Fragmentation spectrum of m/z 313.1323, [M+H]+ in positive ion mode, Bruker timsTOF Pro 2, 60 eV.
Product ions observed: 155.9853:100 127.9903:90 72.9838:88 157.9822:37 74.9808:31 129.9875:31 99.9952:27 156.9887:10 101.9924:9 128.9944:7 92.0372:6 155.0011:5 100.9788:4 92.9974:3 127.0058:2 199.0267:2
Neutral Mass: 312.1241
Precursor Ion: C15H22ClN2O3+
Fragments: 155.9853 C6H3ClNO2+, 127.9903 C5H3ClNO+, 99.9952 C4H3ClN+
Formula: C15H21ClN2O3
Rdbe: 6
Groups: amide; pyridine; morpholine; aryl chloride
Smiles: CC(C)Oc1ncc(C(=O)N2CCOCC2(C)C)cc1Cl
